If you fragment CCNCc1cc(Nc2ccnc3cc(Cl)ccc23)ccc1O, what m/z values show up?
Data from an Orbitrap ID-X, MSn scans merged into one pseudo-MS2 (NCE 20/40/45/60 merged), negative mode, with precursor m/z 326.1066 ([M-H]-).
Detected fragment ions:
{"productMz": [326.1049, 281.0475, 173.0352, 246.0787, 145.0406, 245.0711, 117.0456, 244.0634, 217.0765], "rel_int": [100, 54, 16, 13, 12, 6, 3, 3, 2], "ann": ["C18H17ClN3O-", "C16H10ClN2O-", "", "", "", "C16H9N2O-", "C7H5N2-", "", "C15H9N2-"]}
